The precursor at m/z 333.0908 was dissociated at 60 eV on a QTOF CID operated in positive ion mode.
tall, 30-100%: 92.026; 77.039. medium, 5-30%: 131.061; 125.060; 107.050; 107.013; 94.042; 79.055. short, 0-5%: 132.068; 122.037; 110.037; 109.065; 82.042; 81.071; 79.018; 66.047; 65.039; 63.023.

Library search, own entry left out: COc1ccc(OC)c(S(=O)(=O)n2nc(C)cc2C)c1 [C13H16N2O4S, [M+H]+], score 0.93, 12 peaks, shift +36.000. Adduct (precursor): [M+H]+. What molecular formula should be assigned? C16H16N2O4S. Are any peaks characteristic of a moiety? 77.039 = phenyl. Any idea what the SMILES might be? COc1ccc(OC)cc1S(=O)(=O)n1c(C)nc2ccccc21.
